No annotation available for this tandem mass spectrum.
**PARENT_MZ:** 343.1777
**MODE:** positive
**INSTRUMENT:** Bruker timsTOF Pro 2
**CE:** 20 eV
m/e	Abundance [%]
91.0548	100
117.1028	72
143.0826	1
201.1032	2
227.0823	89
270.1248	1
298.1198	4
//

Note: [M+H]+ assumed; M = 343.1777 - 1.0073 = 342.1704 Da.
Exam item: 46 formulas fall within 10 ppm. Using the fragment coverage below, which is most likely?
C11H22N10OS +1.6 ppm, 100%
C18H22N4O3 +3.6 ppm, 100%
C12H23N8O2P +6.6 ppm, 100%
C11H19FN10O2 +8.1 ppm, 100%
Tie-break: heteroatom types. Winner C18H22N4O3 (+3.6 ppm, RDBE 10); runner-up C11H22N10OS needs more element kinds.
Working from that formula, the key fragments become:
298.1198 C16H16N3O3+, loss of dimethylamine or ethylamine (C2H7N)
227.0823 C13H11N2O2+, loss of C5H12N2O
117.1028 C5H13N2O+, loss of C13H10N2O2
91.0548 C7H7+, loss of C11H16N4O3; benzyl/tropylium
Annotation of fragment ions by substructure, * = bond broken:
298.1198 *C(=O)C(C)NC(=O)Nc1ccnc(OCc2ccccc2)c1
227.0823 *C(=O)Nc1ccnc(OCc2ccccc2)c1
117.1028 *NC(C)C(=O)N(C)C
91.0548 *Cc1ccccc1
Structure: CC(NC(=O)Nc1ccnc(OCc2ccccc2)c1)C(=O)N(C)C (C18H22N4O3).
